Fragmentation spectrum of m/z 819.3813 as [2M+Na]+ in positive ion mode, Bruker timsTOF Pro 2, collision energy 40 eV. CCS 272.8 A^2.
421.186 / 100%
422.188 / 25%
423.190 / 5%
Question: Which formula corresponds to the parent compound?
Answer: C21H26N4O4
